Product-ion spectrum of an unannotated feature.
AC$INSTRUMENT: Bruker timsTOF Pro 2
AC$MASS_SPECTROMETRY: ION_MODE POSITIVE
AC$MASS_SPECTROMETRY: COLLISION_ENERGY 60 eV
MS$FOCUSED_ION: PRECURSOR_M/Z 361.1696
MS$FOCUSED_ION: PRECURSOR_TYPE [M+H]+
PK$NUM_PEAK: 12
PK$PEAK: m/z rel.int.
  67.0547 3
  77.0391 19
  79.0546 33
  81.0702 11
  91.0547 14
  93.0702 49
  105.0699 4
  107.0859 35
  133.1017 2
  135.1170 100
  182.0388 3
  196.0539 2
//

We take [M+H]+, so the intact neutral weighs 361.1696 - 1.0073 = 360.1623 Da.
Mass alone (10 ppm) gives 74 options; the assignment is C18H24N4O2S, error +0.9 ppm, RDBE 9.
Reading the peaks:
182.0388 C7H8N3OS+, loss of C11H17NO
135.1170 C10H15+, loss of C8H10N4O2S
107.0859 C8H11+, loss of C10H14N4O2S
93.0702 C7H9+, loss of C11H16N4O2S
81.0702 C6H9+, loss of C12H16N4O2S
79.0546 C6H7+, loss of C12H18N4O2S
Candidate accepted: O=C(Cc1csc(N2CCNC2=O)n1)NC12CC3CC(CC(C3)C1)C2, C18H24N4O2S.
